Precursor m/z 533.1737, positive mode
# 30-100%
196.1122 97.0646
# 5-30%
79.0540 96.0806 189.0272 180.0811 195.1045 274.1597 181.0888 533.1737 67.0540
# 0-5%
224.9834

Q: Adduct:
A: [M+H]+
Q: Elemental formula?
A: C27H27F3N2O4S
Q: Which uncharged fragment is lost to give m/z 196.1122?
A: C13H14F3NO4S
Q: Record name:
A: SMAP-2
Q: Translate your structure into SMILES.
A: O=S(=O)(NC1CCCC(N2c3ccccc3CCc3ccccc32)C1O)c1ccc(OC(F)(F)F)cc1
Q: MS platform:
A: Orbitrap ID-X
Q: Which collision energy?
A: NCE 20/30/60 merged
